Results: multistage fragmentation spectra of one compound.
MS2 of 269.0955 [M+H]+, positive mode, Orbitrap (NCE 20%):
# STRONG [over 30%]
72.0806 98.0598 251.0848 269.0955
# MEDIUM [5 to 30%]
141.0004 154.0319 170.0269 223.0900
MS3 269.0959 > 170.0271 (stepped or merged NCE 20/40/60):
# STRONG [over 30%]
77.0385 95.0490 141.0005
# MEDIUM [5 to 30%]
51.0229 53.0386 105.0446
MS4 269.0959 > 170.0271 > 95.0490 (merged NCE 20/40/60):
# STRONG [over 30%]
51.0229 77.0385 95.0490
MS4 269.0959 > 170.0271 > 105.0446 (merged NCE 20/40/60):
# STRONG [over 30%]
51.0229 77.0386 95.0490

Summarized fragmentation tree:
C12H17N2O3S+ -(C5H9NO)-> C7H8NO2S+ -(CHNOS)-> C6H7O+
{"formula": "C12H16N2O3S", "smiles": "c1cccc(S(=O)(=O)NCC(=O)N2CCCC2)c1"}
